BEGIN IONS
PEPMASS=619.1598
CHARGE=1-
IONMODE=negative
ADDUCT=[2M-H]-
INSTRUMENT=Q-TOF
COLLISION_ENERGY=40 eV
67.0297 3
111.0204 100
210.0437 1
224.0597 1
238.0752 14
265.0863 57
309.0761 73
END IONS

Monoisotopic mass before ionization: 310.0833
MolecularFormula: C13H15ClN4O3
Annotated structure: c1c(Cl)cc(C(=O)NCCn2cnc(C(=O)O)c2)n1CC
